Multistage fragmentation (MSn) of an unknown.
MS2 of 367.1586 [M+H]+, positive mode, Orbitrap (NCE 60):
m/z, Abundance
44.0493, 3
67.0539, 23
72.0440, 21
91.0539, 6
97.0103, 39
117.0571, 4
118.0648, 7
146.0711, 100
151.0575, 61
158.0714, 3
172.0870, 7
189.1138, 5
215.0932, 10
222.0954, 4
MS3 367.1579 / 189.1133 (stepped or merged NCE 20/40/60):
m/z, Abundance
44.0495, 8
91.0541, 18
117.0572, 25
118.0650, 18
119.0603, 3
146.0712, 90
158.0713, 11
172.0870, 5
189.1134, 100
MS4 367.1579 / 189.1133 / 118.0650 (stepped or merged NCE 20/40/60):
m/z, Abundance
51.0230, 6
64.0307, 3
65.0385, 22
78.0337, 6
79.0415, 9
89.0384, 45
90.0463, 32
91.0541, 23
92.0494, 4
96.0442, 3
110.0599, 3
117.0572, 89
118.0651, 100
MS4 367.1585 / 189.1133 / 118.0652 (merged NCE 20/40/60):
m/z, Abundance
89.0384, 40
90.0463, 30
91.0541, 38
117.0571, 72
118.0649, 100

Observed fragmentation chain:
C20H23N4OS+, minus C10H10OS gives C10H13N4+, minus C2H5N3 gives C8H8N+
C20H23N4OS+, minus C10H10OS gives C10H13N4+, minus C2H5N3 gives C8H8N+
Formula:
C20H22N4OS
Best-matching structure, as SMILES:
O=C(NCCn1cc(-c2cccnc2)cn1)C1(c2cccs2)CCCC1
Compound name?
N-{2-[4-(pyridin-3-yl)-1H-pyrazol-1-yl]ethyl}-1-(thiophen-2-yl)cyclopentane-1-carboxamide
